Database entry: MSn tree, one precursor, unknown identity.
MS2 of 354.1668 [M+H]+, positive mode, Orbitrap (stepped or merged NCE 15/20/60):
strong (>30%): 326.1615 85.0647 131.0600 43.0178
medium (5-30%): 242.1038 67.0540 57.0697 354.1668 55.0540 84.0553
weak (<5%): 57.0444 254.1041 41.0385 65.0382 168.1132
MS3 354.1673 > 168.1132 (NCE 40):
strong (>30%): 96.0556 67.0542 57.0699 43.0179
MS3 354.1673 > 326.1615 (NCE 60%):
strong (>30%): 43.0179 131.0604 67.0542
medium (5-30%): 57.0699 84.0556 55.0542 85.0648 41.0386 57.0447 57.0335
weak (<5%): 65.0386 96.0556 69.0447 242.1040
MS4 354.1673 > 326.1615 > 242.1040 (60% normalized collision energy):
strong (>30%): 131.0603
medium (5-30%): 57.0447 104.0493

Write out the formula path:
C17H20N7O2+ -(C9H6N4O)-> C8H14N3O+
C17H20N7O2+ -(N2)-> C17H20N5O2+
From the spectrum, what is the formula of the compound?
C17H19N7O2
What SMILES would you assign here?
O=C(Cc1ccc(-n2cnnn2)cc1)Nc1cnn(CC2CCCO2)c1
